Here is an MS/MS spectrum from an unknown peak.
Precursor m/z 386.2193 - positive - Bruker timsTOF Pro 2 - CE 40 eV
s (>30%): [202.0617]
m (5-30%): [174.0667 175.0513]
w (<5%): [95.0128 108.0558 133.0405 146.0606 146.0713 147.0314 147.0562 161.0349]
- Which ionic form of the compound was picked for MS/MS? [M+H]+
- If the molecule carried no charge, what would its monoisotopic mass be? 385.2114
- Looking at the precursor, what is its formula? C20H28N5O3+
- Note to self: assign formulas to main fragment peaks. 202.0617 C10H8N3O2+; 175.0513 C9H7N2O2+; 174.0667 C9H8N3O+; 133.0405 C7H5N2O+
- Formula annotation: C20H27N5O3
- DBE: 10
- Molecular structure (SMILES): CC1CN(C2CCOCC2)CCN1C(=O)c1ccc(=O)n(-c2cnn(C)c2)c1
